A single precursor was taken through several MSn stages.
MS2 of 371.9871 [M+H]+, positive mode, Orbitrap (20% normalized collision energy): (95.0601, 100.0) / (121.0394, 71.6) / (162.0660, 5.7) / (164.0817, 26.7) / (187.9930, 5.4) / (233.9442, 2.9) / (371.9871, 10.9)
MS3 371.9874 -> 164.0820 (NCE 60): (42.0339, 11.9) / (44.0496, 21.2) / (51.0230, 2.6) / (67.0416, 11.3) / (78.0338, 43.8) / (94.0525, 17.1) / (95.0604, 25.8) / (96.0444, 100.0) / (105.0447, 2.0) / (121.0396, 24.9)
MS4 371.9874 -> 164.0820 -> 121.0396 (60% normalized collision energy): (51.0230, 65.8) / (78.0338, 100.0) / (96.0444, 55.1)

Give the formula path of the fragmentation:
C13H11ClN3O4S2+ -(C5HClO3S2)-> C8H10N3O+ -(C2H5N)-> C6H5N2O+
Molecular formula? C13H10ClN3O4S2. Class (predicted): Amino acids, peptides, and analogues. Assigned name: Lornoxicam. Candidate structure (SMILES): CN1C(C(=O)Nc2ccccn2)=C(O)c2sc(Cl)cc2S1(=O)=O.
